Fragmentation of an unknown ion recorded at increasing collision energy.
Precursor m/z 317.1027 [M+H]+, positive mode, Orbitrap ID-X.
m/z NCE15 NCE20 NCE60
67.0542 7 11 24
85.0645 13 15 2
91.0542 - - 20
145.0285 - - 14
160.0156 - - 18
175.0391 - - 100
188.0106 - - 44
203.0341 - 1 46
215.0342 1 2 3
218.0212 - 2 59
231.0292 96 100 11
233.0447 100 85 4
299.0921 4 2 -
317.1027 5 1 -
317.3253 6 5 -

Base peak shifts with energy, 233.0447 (C12H9O5+) first, then 175.0391 (C10H7O3+) at the top of the ramp.
Fragments: 233.0447 C12H9O5+, 231.0292 C12H7O5+, 218.0212 C11H6O5+, 203.0341 C11H7O4+, 188.0106 C10H4O4+, 175.0391 C10H7O3+, 85.0645 C5H9O+, 67.0542 C5H7+
Formula: C17H16O6
Np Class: Shikimates and Phenylpropanoids / Coumarins / Furocoumarins
Name: Byakangelicol
Smiles: COc1c2ccoc2c(OCC2OC2(C)C)c2oc(=O)ccc12
Reported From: Angelica dahurica, Angelica pubescens, among others
